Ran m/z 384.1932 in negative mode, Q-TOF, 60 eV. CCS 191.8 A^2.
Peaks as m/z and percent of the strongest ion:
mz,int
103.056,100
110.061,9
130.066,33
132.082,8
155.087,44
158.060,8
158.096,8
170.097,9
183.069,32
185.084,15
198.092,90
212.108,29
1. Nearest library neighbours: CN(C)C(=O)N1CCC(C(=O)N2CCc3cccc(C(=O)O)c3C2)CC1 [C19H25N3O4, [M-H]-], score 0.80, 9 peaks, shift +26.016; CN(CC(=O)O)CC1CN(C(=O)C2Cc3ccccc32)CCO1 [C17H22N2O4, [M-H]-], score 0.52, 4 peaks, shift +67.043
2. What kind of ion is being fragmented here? [M-H]-
3. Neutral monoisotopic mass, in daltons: 385.2002
4. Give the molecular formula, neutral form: C21H27N3O4
5. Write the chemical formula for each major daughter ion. 198.092 C13H12NO-, 130.066 C9H8N-, 103.056 C8H7-
6. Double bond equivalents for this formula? 10
7. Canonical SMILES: O=C(O)c1cccc2c1CN(C(=O)C1CCCN(C(=O)N3CCCC3)C1)CC2
